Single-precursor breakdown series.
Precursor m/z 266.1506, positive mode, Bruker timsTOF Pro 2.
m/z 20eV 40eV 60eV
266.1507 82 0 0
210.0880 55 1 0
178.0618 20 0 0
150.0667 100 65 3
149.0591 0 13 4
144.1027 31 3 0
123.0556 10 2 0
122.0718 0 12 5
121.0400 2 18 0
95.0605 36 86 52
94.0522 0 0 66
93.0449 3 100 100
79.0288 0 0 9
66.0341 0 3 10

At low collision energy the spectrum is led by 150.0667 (C7H8N3O+); at high energy, 93.0449 (C5H5N2+) takes over.
1. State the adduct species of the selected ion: [M+H]+
2. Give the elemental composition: C13H19N3O3
3. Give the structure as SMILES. CCC(C)N(CC(=O)OC)C(=O)c1ccnc(C)n1
